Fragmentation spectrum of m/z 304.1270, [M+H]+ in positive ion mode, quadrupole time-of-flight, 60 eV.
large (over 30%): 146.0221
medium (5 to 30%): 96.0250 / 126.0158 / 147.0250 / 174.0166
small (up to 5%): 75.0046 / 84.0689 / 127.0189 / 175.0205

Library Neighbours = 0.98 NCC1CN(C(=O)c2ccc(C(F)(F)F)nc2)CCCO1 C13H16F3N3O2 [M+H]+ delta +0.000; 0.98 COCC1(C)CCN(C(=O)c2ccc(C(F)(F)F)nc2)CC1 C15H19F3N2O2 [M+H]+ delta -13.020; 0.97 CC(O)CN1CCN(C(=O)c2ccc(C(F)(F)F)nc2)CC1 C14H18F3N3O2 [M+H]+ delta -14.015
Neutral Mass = 303.1195
Candidate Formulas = C8H22FN5O2S2 (-0.6 ppm), C13H16F3N3O2 (+0.9 ppm), C9H18N7O3P (-3.8 ppm), C10H18ClN7O2 (-4.4 ppm); 32 CHNOPSFCl formulas within 10 ppm
Formula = C13H16F3N3O2
Fragments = 174.0166 C7H3F3NO+; 146.0221 C6H3F3N+
Smiles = C(=O)(c1ccc(C(F)(F)F)nc1)N1CCN(CCO)CC1
Name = 2-{4-[6-(trifluoromethyl)pyridine-3-carbonyl]piperazin-1-yl}ethan-1-ol
